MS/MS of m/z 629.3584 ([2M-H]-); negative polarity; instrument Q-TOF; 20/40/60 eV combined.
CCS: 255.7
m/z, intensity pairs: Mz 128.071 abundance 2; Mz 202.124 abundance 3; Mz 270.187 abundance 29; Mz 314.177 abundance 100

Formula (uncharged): C19H25NO3. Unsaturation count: 8. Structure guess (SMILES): O=C(O)C1CCCN(C(=O)C2CCC(c3ccccc3)CC2)C1.
